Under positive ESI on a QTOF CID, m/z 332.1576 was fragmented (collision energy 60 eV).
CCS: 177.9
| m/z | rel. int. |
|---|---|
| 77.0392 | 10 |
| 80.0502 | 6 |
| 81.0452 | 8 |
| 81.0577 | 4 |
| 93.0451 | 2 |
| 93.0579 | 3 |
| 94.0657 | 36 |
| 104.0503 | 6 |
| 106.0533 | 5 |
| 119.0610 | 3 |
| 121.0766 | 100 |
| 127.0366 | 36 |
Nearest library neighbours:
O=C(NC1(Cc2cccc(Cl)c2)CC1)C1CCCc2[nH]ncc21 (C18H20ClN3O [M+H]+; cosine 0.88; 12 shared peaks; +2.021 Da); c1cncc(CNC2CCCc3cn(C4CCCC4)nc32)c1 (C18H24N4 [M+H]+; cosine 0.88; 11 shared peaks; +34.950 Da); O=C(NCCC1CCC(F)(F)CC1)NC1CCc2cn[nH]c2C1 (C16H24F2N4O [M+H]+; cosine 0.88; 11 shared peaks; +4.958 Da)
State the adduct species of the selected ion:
[M+H]+
Elemental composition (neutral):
C18H19F2N3O
Which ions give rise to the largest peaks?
127.0366 C7H5F2+; 81.0577 C5H7N+; 81.0452 C4H5N2+
Any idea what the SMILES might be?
O=C(C1CCCc2[nH]ncc21)N1CC(Cc2ccc(F)cc2F)C1
